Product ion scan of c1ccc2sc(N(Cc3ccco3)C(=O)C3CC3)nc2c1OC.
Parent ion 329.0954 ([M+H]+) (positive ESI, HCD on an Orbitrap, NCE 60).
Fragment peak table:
53.038 13 (C4H5+),
81.033 100 (C5H5O+),
259.051 8
